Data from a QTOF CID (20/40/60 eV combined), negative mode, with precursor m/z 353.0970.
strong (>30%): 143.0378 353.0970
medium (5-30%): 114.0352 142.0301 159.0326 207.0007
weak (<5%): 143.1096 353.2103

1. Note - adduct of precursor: [M-H]-
2. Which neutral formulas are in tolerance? C9H14ClF3N10 (-0.2 ppm), C12H23F4O3PS (+0.3 ppm), C11H20ClFN6O2S (+0.5 ppm), C19H18N2O3S (+1.3 ppm), C17H20FO5P (+2.9 ppm); 107 CHNOPSFCl formulas within 10 ppm
3. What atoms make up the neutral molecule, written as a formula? C19H18N2O3S
4. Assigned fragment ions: 143.0378 C9H5NO-; 142.0301 C9H4NO-; 114.0352 C8H4N-
5. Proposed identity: 6-[(1-methyl-1,2,3,4-tetrahydroisoquinolin-2-yl)sulfonyl]-1,2-dihydroquinolin-2-one
6. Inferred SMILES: CC1c2ccccc2CCN1S(=O)(=O)c1ccc2[nH]c(=O)ccc2c1
